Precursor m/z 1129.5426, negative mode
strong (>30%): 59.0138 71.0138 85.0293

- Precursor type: [M-H]-
- Determine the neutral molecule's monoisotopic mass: 1130.5509
- Which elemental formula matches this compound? C55H86O24
- Formula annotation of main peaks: 85.0293 C4H5O2-; 71.0138 C3H3O2-; 59.0138 C2H3O2-
- Any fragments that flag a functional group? 59.0138 = acetate or sugar cross-ring ion
- What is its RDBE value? 13
- Predicted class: Lipids and lipid-like molecules > Prenol lipids > Terpene glycosides
- NP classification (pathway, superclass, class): Terpenoids > Triterpenoids > Oleanane triterpenoids
- Enter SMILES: CC=C(C)C(=O)OC1C(OC(C)=O)C2(CO)C(O)CC3(C)C(=CCC4C5(C)CCC(OC6OC(C(=O)O)C(OC7OC(CO)C(O)C(O)C7O)C(O)C6OC6OC(CO)C(O)C(O)C6O)C(C)(CO)C5CCC43C)C2CC1(C)C
- Compound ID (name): beta-Escin
- Best-known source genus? Aesculus
- Instrument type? Orbitrap ID-X
- Collision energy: NCE 60
